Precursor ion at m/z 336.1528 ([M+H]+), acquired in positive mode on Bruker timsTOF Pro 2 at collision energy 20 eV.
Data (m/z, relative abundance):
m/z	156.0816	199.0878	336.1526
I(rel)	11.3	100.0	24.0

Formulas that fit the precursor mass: C12H22F5N3S (+0.2 ppm), C9H21ClF3N7O (+2.1 ppm), C17H19F2N3O2 (+3.0 ppm), C10H16F3N9O (+7.6 ppm); 43 CHNOPSFCl formulas within 10 ppm. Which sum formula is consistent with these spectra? C17H19F2N3O2. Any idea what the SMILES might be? C(Cc1ccc2ccccc2n1)NC(=O)N1CC(F)(F)CC1CO.
